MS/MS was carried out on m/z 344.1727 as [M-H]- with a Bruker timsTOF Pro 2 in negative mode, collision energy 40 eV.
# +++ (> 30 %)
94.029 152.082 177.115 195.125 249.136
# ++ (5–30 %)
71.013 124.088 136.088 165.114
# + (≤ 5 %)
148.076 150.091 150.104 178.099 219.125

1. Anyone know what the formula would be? C17H23N5O3
2. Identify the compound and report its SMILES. CCCc1n[nH]c(C2CN(C(=O)CCn3ccccc3=O)CCO2)n1
